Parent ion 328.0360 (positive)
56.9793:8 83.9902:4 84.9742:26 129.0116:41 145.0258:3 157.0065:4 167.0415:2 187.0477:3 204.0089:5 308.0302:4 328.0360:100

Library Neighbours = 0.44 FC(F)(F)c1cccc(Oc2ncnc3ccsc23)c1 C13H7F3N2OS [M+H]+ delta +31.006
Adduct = [M+H]+
Formula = C13H8F3N3O2S
Fragments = 308.0302 C13H8F2N3O2S+
Smiles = c1ccc(C(F)(F)F)cc1Nc1nc2[nH]c(O)cc(=O)c2s1
Instrument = Orbitrap ID-X, MSn scans merged into one pseudo-MS2
Collision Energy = stepped or merged NCE 20/40/60
